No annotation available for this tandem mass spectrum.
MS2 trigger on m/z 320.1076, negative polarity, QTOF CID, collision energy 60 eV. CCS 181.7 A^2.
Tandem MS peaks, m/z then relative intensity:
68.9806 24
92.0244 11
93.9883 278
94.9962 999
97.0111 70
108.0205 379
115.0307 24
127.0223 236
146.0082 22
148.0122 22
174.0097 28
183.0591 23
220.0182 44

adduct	[M-H]-
formula	C15H19N3O3S
smiles	COCc1ccsc1C(=O)Nc1cnn(CC2CCCO2)c1
